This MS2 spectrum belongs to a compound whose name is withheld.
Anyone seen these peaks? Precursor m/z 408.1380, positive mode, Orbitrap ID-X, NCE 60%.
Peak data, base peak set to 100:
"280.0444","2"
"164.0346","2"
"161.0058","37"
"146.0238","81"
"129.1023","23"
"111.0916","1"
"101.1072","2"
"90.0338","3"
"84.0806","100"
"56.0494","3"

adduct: [M+H]+
formula: C22H21N3O3S
smiles: O=C(Nc1ccccc1C(=O)NC1CCCCNC1=O)c1cc2ccccc2s1
name: ANA-12
